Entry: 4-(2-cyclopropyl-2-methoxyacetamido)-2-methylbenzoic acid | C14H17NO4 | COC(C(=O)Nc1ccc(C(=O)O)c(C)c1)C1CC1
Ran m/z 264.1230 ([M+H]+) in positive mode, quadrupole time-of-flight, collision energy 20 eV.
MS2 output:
+++ (above 30% of base peak)	146.0607 [C9H8NO+]	178.0504 [C9H8NO3+]	232.0959 [C13H14NO3+]
++ (5-30%)	85.0641 [C5H9O+]	134.0603 [C8H8NO+]	160.0732	190.0492 [C10H8NO3+]	204.1016 [C12H14NO2+]
